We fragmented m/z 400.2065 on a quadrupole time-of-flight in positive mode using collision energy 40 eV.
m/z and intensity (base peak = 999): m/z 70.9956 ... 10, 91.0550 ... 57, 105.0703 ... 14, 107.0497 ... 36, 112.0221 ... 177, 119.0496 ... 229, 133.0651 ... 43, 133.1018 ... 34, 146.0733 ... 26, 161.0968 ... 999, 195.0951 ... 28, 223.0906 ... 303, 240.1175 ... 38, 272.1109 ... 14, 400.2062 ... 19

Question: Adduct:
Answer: [M+H]+
Question: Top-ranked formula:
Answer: C22H29N3O2S
Question: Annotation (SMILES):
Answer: Cc1nc(CN2CCC(C(=O)NC3CC(C)(C)Oc4ccccc43)CC2)cs1
